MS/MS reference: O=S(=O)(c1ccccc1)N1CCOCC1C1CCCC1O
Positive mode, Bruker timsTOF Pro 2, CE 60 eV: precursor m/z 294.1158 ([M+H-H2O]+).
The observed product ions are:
m/z Abund ion
77.039 1.00 C6H5+
94.066 0.14 C6H8N+
79.055 0.13 C6H7+
108.082 0.11 C7H10N+
91.055 0.07 C7H7+
122.097 0.05 C8H12N+
80.050 0.04 C5H6N+
152.107 0.04 C9H14NO+
Collision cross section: 162.1
